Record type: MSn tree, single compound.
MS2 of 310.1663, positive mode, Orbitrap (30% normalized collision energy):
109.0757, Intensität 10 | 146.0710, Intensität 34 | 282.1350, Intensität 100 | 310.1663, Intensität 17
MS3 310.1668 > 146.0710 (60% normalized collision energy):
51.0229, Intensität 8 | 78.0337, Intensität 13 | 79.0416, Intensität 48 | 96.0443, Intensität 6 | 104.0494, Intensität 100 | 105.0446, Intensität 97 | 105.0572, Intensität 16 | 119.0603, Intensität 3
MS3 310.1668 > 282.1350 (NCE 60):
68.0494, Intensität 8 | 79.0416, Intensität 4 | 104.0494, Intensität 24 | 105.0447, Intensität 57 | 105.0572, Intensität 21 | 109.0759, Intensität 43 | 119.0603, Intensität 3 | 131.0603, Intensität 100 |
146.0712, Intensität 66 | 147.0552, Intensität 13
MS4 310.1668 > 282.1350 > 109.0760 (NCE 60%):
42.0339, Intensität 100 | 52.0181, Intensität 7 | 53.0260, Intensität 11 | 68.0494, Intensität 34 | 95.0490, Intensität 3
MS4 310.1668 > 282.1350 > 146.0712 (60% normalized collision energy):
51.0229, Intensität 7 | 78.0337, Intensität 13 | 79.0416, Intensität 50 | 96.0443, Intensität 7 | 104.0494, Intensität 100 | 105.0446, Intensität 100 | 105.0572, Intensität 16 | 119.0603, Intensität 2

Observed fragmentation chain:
C17H20N5O+ -(C9H12N2O)-> C8H8N3+
C17H20N5O+ -(C2H4)-> C15H16N5O+ -(C9H7N3O)-> C6H9N2+
C17H20N5O+ -(C2H4)-> C15H16N5O+ -(C7H8N2O)-> C8H8N3+
1. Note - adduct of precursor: [M+H]+
2. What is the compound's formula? C17H19N5O
3. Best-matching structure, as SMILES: n1(C)cc(Cc2nc(C3(c4ccncc4)CCC3)no2)c(C)n1
